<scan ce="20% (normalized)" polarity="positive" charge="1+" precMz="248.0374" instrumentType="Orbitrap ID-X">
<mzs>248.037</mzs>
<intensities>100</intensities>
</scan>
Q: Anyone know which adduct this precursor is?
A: [M+H]+
Q: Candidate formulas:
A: C12H9NO3S (-0.8 ppm), C10H3F2N5O (-1.8 ppm), C7H10ClN5OS (+2.7 ppm), C7H9F4NO2S (+4.5 ppm); 14 CHNOPSFCl formulas within 5 ppm
Q: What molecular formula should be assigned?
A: C12H9NO3S
